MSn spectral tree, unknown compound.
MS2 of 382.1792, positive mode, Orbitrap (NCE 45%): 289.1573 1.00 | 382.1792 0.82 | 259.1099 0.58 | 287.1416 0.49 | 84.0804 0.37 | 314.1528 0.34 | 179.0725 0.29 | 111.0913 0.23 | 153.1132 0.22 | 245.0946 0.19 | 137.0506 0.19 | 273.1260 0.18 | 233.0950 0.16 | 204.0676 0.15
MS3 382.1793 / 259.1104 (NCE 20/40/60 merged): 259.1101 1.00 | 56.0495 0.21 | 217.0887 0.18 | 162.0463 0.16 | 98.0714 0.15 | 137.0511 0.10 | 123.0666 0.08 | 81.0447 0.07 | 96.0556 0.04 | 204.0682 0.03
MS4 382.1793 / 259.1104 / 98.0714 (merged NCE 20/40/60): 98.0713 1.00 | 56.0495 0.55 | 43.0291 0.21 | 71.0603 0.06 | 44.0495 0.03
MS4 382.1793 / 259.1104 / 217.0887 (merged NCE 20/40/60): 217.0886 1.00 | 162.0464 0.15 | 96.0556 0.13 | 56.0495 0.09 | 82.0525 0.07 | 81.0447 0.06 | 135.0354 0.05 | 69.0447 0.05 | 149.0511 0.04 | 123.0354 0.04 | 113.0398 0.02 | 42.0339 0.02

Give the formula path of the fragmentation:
C19H21FN7O+, minus C7H9NO gives C12H12FN6+, minus CH2N2 gives C11H10FN4+
{"adduct": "[M+H]+", "formula": "C19H20FN7O", "smiles": "c1ccc(C=NNc2nc(Nc3ccc(F)cc3)nc(N3CCCCC3)n2)o1", "name": "N-(4-fluorophenyl)-4-[(2E)-2-(furan-2-ylmethylidene)hydrazinyl]-6-(piperidin-1-yl)-1,3,5-triazin-2-amine"}
